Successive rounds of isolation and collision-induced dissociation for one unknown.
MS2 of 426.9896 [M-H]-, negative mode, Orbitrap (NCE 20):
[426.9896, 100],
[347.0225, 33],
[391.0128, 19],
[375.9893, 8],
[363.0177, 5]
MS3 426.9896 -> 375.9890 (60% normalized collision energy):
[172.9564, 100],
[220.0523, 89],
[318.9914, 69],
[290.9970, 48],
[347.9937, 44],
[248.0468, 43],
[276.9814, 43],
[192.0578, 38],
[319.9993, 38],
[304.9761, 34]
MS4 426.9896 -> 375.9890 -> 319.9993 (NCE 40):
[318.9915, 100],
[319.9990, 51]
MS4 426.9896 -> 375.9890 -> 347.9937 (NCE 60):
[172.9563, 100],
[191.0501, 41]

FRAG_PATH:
C19H14Cl3O5- -(CH4Cl)-> C18H10Cl2O5- -(C2O2)-> C16H10Cl2O3-
C19H14Cl3O5- -(CH4Cl)-> C18H10Cl2O5- -(CO)-> C17H10Cl2O4-
Formula	C19H15Cl3O5
Class	Phenylpropanoids and polyketides > Depsides and depsidones
Np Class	Polyketides; Aromatic polyketides
Name	Ustin
Smiles	CC=C(C)c1c(Cl)c(O)c(C)c2c1Oc1c(Cl)c(O)c(Cl)c(C)c1C(=O)O2
